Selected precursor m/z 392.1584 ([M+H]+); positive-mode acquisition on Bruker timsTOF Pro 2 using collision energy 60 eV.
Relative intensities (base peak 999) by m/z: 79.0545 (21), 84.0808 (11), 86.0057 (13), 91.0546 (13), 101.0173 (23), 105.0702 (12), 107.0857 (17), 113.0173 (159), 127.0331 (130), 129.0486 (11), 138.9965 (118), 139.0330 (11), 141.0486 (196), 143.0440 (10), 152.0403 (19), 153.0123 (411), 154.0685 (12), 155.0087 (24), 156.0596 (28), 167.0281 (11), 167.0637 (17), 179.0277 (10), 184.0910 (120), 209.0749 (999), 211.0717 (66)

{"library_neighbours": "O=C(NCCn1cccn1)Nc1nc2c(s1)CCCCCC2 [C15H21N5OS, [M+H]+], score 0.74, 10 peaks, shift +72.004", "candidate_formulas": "C13H20F3N9S (-0.8 ppm), C18H25N5OS2 (+2.7 ppm), C16H16F3N9 (+7.8 ppm), C12H30N3O7PS (-7.9 ppm), C19H28ClF2NOS (-9.4 ppm); 109 CHNOPSFCl formulas within 10 ppm", "formula": "C18H25N5OS2", "fragments": "209.0749 C10H13N2OS+, 153.0123 C6H5N2OS+, 141.0486 C6H9N2S+, 127.0331 C5H7N2S+, 113.0173 C4H5N2S+", "smiles": "CCC1CCc2nc(NC(=O)N3CCCN(c4nccs4)CC3)sc2C1"}
